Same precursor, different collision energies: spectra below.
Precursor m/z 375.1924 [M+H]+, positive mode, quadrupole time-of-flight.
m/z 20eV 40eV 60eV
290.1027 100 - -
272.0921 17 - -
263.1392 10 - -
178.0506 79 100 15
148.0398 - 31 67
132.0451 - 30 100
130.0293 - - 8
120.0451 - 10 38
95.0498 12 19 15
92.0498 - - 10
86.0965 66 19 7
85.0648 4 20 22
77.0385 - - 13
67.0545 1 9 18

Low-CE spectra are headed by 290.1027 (C15H16NO5+); high-CE spectra are headed by 132.0451 (C8H6NO+).
Fragments: 290.1027 C15H16NO5+, 272.0921 C15H14NO4+, 263.1392 C14H19N2O3+, 178.0506 C9H8NO3+, 148.0398 C8H6NO2+, 132.0451 C8H6NO+, 120.0451 C7H6NO+, 95.0498 C6H7O+
Formula: C20H26N2O5
Smiles: O=C(COC(=O)C1(O)CCCC1)Nc1ccccc1C(=O)NC1CCCC1
